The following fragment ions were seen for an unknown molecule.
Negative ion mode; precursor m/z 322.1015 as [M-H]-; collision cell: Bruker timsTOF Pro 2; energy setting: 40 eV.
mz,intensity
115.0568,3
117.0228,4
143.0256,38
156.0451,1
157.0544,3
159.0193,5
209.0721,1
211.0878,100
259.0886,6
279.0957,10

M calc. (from [M-H]-): 322.1015 + 1.0073 = 323.1088 Da
Formula: C15H15F2N3O3, +1.9 ppm, RDBE 9 (one of 54 candidates at 10 ppm).
Candidate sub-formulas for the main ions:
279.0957 C14H13F2N2O2-, loss of isocyanic acid (CHNO)
259.0886 C14H12FN2O2-, loss of CH2FNO
211.0878 C13H11N2O-, loss of C2H3F2NO2
159.0193 C8H3N2O2-, loss of C7H11F2NO
143.0256 C8H3N2O-, loss of C7H11F2NO2
115.0568 C6H8FO-, loss of C9H6FN3O2
Top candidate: 5-[1-(difluoromethyl)cyclopentaneamido]-1,3-benzoxazole-2-carboxamide, C15H15F2N3O3, SMILES C1CCCC1(C(=O)Nc1ccc2oc(C(N)=O)nc2c1)C(F)F
